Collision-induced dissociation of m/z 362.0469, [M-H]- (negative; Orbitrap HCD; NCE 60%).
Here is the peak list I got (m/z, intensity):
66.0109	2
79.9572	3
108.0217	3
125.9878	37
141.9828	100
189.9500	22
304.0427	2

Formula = C14H18ClNO6S
Smiles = COC1CC(N(C)S(=O)(=O)c2ccc(OCC(=O)O)c(Cl)c2)C1
